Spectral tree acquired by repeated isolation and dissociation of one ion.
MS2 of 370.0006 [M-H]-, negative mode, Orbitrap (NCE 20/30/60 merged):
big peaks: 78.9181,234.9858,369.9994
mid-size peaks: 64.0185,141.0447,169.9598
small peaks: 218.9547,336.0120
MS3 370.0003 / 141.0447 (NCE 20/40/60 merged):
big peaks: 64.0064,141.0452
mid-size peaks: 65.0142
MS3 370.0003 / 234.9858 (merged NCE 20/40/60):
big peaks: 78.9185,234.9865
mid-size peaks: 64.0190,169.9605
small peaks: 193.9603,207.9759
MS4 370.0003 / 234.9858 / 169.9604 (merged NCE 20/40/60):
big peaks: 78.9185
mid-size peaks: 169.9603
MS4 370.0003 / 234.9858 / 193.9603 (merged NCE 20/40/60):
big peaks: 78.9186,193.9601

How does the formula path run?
C17H13BrN3S-, minus C7H5NS gives C10H8BrN2-, minus C2H3N gives C8H5BrN-
{"formula": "C17H14BrN3S", "smiles": "Cc1c(C(=S)Nc2ccccc2)cnn1-c1ccc(Br)cc1"}
